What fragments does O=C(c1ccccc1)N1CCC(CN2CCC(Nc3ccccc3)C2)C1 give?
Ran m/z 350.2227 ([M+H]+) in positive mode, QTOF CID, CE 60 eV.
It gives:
x=174.092 int=7 ann=C11H12NO+
x=146.098 int=2 ann=C10H12N+
x=132.081 int=8 ann=C9H10N+
x=120.082 int=9 ann=C8H10N+
x=118.066 int=7 ann=C8H8N+
x=117.058 int=3 ann=C8H7N+
x=106.066 int=4 ann=C7H8N+
x=105.034 int=100 ann=C7H5O+
x=104.050 int=7 ann=C7H6N+
x=91.055 int=3 ann=C7H7+
x=84.082 int=52 ann=C5H10N+
x=82.066 int=3 ann=C5H8N+
x=77.040 int=65 ann=C6H5+
